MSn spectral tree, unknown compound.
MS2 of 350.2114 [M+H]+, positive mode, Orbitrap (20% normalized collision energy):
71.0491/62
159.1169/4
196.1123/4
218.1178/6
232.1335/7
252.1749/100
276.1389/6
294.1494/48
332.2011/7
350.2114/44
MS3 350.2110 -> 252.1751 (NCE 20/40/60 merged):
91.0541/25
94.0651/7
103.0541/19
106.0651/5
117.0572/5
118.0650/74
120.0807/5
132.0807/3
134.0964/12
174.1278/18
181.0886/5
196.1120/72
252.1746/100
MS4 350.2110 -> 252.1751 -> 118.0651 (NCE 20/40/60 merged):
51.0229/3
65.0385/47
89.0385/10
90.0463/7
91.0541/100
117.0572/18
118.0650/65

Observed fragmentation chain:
C23H28NO2+ -(C5H6O2)-> C18H22N+ -(C10H14)-> C8H8N+
formula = C23H27NO2
smiles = C1(C)(c2ccccc2)CC(C)(C)N(C(=O)C2CCCO2)c2ccccc21
